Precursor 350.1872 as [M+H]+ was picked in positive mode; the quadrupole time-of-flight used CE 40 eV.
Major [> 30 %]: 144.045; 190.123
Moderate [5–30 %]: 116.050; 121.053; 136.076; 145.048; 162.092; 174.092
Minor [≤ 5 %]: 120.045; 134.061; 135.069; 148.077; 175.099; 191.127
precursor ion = C21H24N3O2+
formula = C21H23N3O2
rdbe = 12
groups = amide; methoxy; aniline nitrogen; benzene ring; indole; piperidine
smiles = COc1ccccc1N1CCC(NC(=O)c2cccc3cc[nH]c23)CC1
